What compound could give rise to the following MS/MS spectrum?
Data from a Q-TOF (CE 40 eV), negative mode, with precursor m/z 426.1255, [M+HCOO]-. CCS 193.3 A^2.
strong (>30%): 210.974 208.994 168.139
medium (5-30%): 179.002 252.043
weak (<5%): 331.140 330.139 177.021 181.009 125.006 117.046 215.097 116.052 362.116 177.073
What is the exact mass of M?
381.1278
Identify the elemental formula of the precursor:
C19H25ClN3O4S-
Assigned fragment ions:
210.974 C8H4ClN2OS-, 208.994 C9H6ClN2S-, 168.139 C10H18NO-
m/z 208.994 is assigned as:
C9H6ClN2S-
Neutral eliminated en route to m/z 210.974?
C11H21NO3
Which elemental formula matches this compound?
C18H24ClN3O2S
Compute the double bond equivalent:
8
Does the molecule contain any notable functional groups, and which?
amide, pyridine, imidazole, aryl chloride
What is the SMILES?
CC1CCCC(NC(=O)CS(=O)Cc2cn3cc(Cl)ccc3n2)C1C
What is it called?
2-({6-chloroimidazo[1,2-a]pyridin-2-yl}methanesulfinyl)-N-(2,3-dimethylcyclohexyl)acetamide
